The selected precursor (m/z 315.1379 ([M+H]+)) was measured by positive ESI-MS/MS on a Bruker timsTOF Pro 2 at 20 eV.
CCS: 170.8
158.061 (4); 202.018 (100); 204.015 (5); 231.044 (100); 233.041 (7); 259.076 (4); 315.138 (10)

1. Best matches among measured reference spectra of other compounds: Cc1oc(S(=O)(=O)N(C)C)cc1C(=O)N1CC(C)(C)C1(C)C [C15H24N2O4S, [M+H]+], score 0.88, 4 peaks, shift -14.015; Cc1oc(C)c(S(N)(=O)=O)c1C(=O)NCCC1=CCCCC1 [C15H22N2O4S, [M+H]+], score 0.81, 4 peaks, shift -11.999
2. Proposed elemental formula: C14H22N2O4S
3. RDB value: 5
4. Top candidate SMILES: CC1(C)CN(C(=O)c2ccc(CNS(C)(=O)=O)o2)C1(C)C
